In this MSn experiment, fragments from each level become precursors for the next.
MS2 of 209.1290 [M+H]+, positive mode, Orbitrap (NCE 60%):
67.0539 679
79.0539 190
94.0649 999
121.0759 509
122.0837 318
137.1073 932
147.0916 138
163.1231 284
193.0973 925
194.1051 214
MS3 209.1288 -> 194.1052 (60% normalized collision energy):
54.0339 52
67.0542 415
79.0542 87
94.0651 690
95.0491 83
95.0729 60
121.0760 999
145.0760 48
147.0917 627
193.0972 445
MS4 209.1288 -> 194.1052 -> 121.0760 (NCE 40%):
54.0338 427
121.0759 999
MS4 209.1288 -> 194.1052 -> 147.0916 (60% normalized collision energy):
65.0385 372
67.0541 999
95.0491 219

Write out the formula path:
C11H17N2O2+ -(CH3)-> C10H14N2O2+ -(C3H5O2)-> C7H9N2+
C11H17N2O2+ -(CH3)-> C10H14N2O2+ -(CH3O2)-> C9H11N2+
Molecular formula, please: C11H16N2O2
Structure, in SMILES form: CC(C)c1nc2c([nH]1)CC(C(=O)O)CC2
